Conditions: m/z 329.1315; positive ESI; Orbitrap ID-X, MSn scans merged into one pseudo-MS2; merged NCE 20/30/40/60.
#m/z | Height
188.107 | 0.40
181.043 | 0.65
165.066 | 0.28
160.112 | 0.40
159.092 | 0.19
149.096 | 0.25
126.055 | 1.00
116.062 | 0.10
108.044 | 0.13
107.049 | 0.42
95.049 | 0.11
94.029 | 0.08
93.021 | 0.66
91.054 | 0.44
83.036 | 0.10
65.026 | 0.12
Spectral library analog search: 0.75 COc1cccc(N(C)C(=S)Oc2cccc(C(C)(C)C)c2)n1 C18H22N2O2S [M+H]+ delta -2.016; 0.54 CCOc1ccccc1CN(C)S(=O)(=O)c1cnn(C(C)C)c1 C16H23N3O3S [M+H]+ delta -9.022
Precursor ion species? [M+H]+
Formula: C18H20N2O2S
What's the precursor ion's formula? C18H21N2O2S+
Name: Liranaftate
Proposed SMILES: COc1cccc(N(C)C(=S)Oc2ccc3c(c2)CCCC3)n1
